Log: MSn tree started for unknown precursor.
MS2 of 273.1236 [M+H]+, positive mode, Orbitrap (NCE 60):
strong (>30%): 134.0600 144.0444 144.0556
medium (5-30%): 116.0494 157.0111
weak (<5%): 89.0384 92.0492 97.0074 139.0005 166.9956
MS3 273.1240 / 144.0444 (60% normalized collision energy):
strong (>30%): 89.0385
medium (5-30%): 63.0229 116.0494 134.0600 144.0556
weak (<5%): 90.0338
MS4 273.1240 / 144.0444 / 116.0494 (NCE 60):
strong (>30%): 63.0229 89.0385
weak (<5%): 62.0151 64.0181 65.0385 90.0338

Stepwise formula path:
C15H17N2O3+, minus C6H11NO2 gives C9H6NO+, minus CO gives C8H6N+
{"formula": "C15H16N2O3", "smiles": "O=C(O)CC1CCCN1C(=O)c1ccc2cc[nH]c2c1"}
